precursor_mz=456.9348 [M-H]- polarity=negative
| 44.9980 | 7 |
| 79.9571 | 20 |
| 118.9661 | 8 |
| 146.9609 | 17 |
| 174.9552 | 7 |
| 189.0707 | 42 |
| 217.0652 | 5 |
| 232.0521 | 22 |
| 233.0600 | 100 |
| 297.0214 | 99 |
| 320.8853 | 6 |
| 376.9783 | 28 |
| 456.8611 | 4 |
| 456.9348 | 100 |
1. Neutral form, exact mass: 457.9436
2. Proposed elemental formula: C16H10O10S3
3. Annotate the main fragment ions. 376.9783 C16H9O7S2-, 297.0214 C16H9O4S-, 79.9571 O3S-
4. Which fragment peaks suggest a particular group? 79.9571 = SO3 radical anion
5. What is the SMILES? O=S(=O)(O)c1cc(O)c2ccc3c(S(=O)(=O)O)cc(S(=O)(=O)O)c4ccc1c2c34
6. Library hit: 8-Hydroxypyrene-1,3,6-trisulfonic acid
7. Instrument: Orbitrap ID-X, MSn scans merged into one pseudo-MS2
8. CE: merged NCE 20/40/45/60
